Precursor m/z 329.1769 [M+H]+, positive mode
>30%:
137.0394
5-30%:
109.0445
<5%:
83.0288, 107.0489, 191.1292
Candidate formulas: C18H21FN4O (-1.0 ppm), C12H29ClN4O2S (-1.1 ppm), C10H23ClF2N8 (-1.8 ppm), C14H30Cl2N2O2 (+3.6 ppm); 20 CHNOPSFCl formulas within 5 ppm. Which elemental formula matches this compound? C18H21FN4O. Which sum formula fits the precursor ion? C18H22FN4O+. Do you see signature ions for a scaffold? 109.0445 = fluorobenzyl. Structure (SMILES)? Cc1cccc(C(=O)N2CCCC(c3n[nH]c(C4CC4)n3)C2)c1F. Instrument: Orbitrap ID-X. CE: NCE 60%.
